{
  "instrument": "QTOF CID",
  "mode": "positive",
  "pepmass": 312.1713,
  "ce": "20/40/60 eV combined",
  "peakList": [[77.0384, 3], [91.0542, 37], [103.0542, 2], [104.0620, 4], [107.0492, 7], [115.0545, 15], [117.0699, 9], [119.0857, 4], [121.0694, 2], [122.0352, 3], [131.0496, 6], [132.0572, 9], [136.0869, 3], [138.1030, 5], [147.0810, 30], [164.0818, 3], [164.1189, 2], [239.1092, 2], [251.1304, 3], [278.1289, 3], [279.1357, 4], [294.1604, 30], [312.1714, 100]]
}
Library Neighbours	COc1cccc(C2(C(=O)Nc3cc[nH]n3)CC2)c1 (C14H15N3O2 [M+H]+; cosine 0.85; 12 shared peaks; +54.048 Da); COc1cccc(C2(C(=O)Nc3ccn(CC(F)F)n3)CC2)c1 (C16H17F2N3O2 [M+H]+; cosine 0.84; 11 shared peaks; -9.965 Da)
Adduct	[M+H]+
Formula	C18H21N3O2
Neutral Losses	H2O (water) to 294.1604
Smiles	COc1cccc(C2(C(=O)Nc3cc4n(n3)CCCC4)CC2)c1
Name	1-(3-methoxyphenyl)-N-{4H,5H,6H,7H-pyrazolo[1,5-a]pyridin-2-yl}cyclopropane-1-carboxamide
